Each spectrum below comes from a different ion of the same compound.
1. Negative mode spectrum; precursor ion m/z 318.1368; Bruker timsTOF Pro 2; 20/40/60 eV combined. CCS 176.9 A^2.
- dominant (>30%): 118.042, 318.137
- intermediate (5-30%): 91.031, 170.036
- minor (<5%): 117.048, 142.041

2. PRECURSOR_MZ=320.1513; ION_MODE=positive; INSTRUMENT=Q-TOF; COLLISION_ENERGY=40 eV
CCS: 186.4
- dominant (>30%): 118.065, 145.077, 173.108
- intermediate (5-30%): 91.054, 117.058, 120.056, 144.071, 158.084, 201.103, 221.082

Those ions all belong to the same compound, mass 319.1441 from 318.1368 as [M-H]-, 319.1440 from 320.1513 as [M+H]+.
What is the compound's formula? C18H17N5O. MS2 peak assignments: from the [M+H]+ precursor, 201.103 C12H13N2O+; 173.108 C11H13N2+; 145.077 C9H9N2+; 118.065 C8H8N+; 117.058 C8H7N+. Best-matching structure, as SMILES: N#Cc1ccc(NC2CC(=O)N(C3CC3)C2c2cccnc2)nc1.
